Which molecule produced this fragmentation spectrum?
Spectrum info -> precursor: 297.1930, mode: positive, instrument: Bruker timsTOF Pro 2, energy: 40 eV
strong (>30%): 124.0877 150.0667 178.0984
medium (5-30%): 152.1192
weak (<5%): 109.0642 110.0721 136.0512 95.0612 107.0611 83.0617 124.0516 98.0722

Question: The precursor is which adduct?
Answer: [M+H]+
Question: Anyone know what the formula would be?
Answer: C14H24N4O3
Question: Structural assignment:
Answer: COCCC(CO)NC(=O)Nc1cc(C2CCC2)nn1C
